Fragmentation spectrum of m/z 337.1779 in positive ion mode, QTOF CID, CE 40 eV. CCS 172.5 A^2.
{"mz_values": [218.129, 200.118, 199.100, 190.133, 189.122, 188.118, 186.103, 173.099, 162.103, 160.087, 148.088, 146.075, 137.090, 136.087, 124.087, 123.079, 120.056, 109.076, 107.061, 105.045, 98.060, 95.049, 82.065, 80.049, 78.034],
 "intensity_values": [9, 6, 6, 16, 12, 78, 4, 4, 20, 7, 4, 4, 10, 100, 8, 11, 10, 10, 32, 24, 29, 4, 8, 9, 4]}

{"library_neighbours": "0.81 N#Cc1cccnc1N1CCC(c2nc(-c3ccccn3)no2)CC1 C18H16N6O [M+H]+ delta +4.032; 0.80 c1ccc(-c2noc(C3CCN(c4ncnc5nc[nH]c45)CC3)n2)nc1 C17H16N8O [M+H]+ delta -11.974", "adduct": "[M+H]+", "formula": "C18H20N6O", "smiles": "c1nc(C)c(N2CCC(c3nc(-c4ccccn4)no3)CC2)nc1C"}
